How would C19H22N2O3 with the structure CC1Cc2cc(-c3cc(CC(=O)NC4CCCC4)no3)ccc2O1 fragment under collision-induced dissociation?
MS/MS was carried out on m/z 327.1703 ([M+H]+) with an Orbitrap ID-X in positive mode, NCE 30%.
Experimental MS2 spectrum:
# dominant
242.0811 [C14H12NO3+] 259.1075 [C14H15N2O3+] 241.0971 [C14H13N2O2+] 214.0863 [C13H12NO2+] 327.1702 [C19H23N2O3+] 161.0596
# intermediate
86.0963 [C5H12N+] 186.0912 [C12H12NO+]
